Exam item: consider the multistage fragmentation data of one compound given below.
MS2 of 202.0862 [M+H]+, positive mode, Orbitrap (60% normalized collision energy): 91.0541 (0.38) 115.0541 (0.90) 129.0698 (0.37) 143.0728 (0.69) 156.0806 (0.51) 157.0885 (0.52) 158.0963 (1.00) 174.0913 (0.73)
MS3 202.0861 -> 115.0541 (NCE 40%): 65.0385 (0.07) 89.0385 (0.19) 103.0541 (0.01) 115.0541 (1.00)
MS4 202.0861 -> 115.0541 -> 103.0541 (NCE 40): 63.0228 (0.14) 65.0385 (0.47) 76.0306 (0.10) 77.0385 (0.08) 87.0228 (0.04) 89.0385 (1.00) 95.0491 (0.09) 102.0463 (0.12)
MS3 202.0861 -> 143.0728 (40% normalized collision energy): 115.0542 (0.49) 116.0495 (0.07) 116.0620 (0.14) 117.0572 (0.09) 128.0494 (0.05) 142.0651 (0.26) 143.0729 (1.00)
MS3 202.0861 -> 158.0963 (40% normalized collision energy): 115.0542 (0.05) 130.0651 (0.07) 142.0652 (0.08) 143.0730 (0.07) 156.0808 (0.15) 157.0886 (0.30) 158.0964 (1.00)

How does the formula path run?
C12H12NO2+ -(C2H3O2)-> C10H9N+
C12H12NO2+ -(CO2)-> C11H12N+
Formula: C12H11NO2
Smiles: Cc1nc2ccccc2c(C(=O)O)c1C
